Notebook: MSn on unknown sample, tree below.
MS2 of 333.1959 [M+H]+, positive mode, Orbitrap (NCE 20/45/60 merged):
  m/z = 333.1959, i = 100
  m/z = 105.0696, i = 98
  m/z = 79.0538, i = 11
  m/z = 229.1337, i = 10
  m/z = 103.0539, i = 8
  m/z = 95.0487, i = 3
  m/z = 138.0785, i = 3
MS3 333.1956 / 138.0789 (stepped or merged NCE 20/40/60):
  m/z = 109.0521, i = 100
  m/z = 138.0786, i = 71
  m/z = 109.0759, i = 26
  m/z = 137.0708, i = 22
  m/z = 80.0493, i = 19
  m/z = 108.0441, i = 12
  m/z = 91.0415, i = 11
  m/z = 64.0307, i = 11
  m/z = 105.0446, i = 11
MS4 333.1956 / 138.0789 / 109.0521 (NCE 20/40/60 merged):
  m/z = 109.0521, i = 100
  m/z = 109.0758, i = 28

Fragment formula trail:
C22H25N2O+, minus C15H15 gives C7H10N2O+, minus CH3N gives C6H7NO+
formula: C22H24N2O
smiles: Cc1cc(NCCc2ccccc2)cc(=O)n1CCc1ccccc1
